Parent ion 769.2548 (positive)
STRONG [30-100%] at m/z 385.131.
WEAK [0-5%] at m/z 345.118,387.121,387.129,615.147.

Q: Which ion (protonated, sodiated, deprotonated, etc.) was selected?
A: [2M+H]+
Q: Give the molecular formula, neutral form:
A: C17H19F3N4OS
Q: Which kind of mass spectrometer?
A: Bruker timsTOF Pro 2
Q: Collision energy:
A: 20 eV
Q: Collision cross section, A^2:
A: 263.2
